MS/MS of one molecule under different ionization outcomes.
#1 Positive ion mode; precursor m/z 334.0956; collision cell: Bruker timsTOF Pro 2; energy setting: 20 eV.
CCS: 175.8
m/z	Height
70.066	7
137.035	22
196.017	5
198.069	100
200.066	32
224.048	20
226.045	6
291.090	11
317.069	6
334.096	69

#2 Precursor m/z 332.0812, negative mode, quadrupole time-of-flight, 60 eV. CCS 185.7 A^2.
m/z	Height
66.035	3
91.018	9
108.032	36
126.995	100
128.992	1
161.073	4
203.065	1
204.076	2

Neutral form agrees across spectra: 333.0883 from 334.0956 as [M+H]+; 333.0885 from 332.0812 as [M-H]-.
Q: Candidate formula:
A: C16H16ClN3O3
Q: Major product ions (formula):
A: from the [M-H]- precursor, 161.073 C9H9N2O-; 126.995 C6H4ClO-; 91.018 C6H3O-
Q: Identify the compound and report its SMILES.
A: NC(=O)c1c[nH]c(C(=O)N2CCC(Oc3cccc(Cl)c3)C2)c1
